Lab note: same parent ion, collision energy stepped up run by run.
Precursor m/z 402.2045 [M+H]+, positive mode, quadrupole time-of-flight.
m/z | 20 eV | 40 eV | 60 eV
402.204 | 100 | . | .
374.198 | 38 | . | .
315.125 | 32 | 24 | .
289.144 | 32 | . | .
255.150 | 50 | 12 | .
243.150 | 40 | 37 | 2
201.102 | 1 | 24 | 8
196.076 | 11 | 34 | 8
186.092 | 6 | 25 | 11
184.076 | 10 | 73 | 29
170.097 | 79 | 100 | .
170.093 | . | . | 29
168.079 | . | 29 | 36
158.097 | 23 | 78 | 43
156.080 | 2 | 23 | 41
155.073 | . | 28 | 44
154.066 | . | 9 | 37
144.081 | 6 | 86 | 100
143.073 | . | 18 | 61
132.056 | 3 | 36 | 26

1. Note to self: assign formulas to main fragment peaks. 132.056 C7H6N3+
2. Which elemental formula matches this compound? C22H23N7O
3. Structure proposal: CCCNC(=O)c1nnn(-c2cccc3c2CCN(c2ncccc2C#N)C3)c1C
